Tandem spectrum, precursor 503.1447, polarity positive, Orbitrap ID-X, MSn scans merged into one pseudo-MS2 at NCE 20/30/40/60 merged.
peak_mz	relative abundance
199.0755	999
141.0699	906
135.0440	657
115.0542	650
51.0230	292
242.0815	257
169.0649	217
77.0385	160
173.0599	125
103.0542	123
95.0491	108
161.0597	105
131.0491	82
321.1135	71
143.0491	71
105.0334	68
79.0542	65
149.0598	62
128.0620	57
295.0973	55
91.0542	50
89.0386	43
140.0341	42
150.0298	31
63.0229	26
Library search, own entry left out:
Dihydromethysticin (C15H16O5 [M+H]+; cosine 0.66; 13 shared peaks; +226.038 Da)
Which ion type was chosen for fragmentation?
[M+H-H2O]+
exact_mass_neutral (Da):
520.1482
Neutral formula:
C27H24N2O9
Q: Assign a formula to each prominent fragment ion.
199.0755 C13H11O2+, 135.0440 C8H7O2+, 51.0230 C4H3+
Count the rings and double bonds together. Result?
17
Deduced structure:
O=C(Oc1ccc([N+](=O)[O-])cc1)N1CCC(C(O)(c2ccc3c(c2)OCO3)c2ccc3c(c2)OCO3)CC1
